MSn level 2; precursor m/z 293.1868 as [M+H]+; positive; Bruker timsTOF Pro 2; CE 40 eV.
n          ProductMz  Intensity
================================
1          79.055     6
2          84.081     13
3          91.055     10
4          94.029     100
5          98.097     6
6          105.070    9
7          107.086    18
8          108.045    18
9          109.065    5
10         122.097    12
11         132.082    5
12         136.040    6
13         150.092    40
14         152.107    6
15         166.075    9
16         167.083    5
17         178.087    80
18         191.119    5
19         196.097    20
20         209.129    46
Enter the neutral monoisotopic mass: 292.1787
Which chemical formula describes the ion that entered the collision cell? C16H25N2O3+
Formula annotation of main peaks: 209.129 C11H17N2O2+, 178.087 C10H12NO2+, 94.029 C5H4NO+
State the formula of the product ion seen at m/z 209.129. C11H17N2O2+
Proposed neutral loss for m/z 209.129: C5H8O
Formula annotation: C16H24N2O3
Sum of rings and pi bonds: 6
Please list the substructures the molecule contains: amide, pyridine
In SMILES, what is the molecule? CC(C)Cc1cc(C(=O)N(C)CC2CCCO2)cc(O)n1
What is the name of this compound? 2-hydroxy-N-methyl-6-(2-methylpropyl)-N-{[(2S)-oxolan-2-yl]methyl}pyridine-4-carboxamide
